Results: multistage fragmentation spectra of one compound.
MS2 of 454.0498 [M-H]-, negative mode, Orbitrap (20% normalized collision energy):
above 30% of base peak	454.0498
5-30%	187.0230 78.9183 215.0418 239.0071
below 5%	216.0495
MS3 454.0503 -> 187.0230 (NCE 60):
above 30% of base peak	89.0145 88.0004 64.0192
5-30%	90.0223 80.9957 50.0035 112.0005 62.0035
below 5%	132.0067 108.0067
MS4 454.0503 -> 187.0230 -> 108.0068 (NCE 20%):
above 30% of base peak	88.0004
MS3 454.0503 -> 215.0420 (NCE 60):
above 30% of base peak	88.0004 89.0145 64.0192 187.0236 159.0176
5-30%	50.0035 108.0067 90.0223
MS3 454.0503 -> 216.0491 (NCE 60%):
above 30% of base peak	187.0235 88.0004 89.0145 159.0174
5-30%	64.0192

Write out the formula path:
C18H16BrF3N5O- -(C12H14BrNO)-> C6H2F3N4-
C18H16BrF3N5O- -(C11H11BrO)-> C7H5F3N5-
Elemental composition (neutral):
C18H17BrF3N5O
Give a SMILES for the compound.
FC(F)(F)c1nnc2ccc(NCC3(c4cccc(Br)c4)CCOCC3)nn12
